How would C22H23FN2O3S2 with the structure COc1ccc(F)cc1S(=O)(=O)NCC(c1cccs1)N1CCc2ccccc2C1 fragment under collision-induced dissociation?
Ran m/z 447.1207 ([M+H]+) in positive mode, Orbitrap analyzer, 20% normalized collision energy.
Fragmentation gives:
124.021 ... 17 = C6H6NS+
125.029 ... 100 = C6H7NS+
132.080 ... 3 = C9H10N+
134.096 ... 76 = C9H12N+
140.016 ... 11 = C6H6NOS+
314.031 ... 35 = C13H13FNO3S2+
447.120 ... 11 = C22H24FN2O3S2+
